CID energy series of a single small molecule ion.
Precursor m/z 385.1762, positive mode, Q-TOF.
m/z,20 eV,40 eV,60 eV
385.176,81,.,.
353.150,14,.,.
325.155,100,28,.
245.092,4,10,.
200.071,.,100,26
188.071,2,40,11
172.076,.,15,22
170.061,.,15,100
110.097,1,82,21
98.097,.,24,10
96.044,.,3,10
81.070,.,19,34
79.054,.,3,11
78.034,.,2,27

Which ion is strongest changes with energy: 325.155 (C19H21N2O3+) at the low end, 170.061 (C11H8NO+) at the high end.
1. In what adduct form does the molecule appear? [M+H]+
2. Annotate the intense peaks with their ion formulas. 353.150 C20H21N2O4+; 325.155 C19H21N2O3+; 200.071 C12H10NO2+; 188.071 C11H10NO2+; 172.076 C11H10NO+; 170.061 C11H8NO+; 110.097 C7H12N+; 98.097 C6H12N+
3. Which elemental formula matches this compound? C21H24N2O5
4. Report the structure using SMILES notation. COC(=O)C1(NC(=O)COc2ccc(Oc3ccccn3)cc2)CCCCC1
